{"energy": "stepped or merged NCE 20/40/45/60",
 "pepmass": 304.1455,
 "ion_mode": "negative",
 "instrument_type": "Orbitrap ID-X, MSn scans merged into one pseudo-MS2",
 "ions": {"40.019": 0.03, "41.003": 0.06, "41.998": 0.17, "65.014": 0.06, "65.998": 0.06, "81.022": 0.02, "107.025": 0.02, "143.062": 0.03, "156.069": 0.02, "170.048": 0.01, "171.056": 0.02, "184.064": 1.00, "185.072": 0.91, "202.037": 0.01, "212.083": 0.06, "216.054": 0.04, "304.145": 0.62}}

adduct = [M-H]-
candidate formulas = C19H19N3O (-0.1 ppm), C8H22ClF2N7O (-4.8 ppm), C12H16FN9 (+4.9 ppm); 11 CHNOPSFCl formulas within 5 ppm
formula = C19H19N3O
fragments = 212.083 C12H10N3O-; 185.072 C11H9N2O-; 184.064 C11H8N2O-; 65.014 C3HN2-; 41.998 CNO-; 40.019 C2H2N-
diagnostic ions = 41.998 = cyanate
smiles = CN(Cc1ccccc1)Cc1cc(=O)nc(-c2ccccc2)[nH]1
